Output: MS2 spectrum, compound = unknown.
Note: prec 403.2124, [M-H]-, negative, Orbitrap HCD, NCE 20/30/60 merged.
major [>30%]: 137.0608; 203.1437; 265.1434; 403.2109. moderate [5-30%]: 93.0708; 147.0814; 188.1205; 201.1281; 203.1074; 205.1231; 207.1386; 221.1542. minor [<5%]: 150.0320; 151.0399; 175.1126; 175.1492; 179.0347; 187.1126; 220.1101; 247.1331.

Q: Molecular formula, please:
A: C23H32O6
Q: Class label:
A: Lipids and lipid-like molecules > Fatty Acyls > Fatty acid esters
Q: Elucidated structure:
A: C1(C)(C)CCCC2(C)C1C(OC(=O)C=CC=CC=CC)C=C(CO)C2(O)C(=O)O
Q: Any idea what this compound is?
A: Ustusoic acid A
Q: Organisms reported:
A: Aspergillus ustus
